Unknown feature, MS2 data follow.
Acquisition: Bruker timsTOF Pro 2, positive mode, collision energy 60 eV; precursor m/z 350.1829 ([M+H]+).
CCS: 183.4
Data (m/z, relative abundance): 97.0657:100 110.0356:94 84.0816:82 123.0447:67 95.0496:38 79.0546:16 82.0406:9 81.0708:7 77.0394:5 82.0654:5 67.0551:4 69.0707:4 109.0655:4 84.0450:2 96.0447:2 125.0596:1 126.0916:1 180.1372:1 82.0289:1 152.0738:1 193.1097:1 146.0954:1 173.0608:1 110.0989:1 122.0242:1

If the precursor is [M+H]+, then M = 350.1829 - 1.0073 = 349.1756 Da.
Formula: C16H23N5O4, +1.8 ppm, RDBE 8 (one of 33 candidates at 10 ppm).
Which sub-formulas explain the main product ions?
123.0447 C7H7O2+, loss of C9H17N5O2
110.0356 C4H4N3O+, loss of C12H20N2O3
97.0657 C6H9O+, loss of C10H15N5O3
95.0496 C6H7O+, loss of C10H17N5O3
84.0816 C5H10N+, loss of C11H14N4O4; tetrahydropyridinium (piperidine type)
82.0406 C3H4N3+, loss of C13H20N2O4
81.0708 C6H9+, loss of C10H15N5O4
79.0546 C6H7+, loss of C10H17N5O4
77.0394 C6H5+, loss of C10H19N5O4
The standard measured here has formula C16H23N5O4 and structure C(N)(=O)c1ncn(C2CCN(C(=O)C3(C(=O)O)CC3(C)C)CC2)c1N.
